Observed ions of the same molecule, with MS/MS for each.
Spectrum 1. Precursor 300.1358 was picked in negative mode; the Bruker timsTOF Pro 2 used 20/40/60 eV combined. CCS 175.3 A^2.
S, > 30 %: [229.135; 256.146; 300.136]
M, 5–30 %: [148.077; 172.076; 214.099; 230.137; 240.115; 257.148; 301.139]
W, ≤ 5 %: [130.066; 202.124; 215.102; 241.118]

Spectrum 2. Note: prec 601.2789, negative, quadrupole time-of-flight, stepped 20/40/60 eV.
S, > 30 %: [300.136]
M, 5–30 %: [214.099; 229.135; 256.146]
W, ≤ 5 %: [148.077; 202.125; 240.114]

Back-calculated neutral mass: 301.1431 from 300.1358 as [M-H]-, 301.1431 from 601.2789 as [2M-H]-.
Q: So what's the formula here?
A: C16H19N3O3
Q: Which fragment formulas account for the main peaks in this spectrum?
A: from the [M-H]- precursor, 256.146 C15H18N3O-; 240.115 C14H14N3O-; 214.099 C12H12N3O-; 148.077 C9H10NO-; 130.066 C9H8N-
Q: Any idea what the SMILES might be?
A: Cc1cc(C)cc(C(=O)Nc2cnn(C(C)(C)C(=O)O)c2)c1
